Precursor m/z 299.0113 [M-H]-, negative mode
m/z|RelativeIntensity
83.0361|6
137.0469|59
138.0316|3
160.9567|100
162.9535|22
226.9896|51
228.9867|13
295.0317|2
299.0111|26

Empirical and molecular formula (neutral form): C11H10Cl2N4O2
What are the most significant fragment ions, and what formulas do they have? 160.9567 C6H3Cl2O-, 137.0469 C5H5N4O-, 83.0361 C2H3N4-
Which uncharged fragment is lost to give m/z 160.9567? C5H6N4O
Degrees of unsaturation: 8
Output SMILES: CC(Oc1cccc(Cl)c1Cl)C(=O)Nc1nnc[nH]1
Instrument: Bruker timsTOF Pro 2
Which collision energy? 20 eV
CCS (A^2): 164.7
